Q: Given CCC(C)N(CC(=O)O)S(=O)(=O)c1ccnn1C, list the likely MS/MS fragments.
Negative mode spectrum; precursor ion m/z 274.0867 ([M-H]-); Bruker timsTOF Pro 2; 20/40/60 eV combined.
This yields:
BEGIN PEAKS
145.008[1.000];
216.081[0.328];
81.045[0.303];
274.087[0.073]
END PEAKS
CCS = 224.8
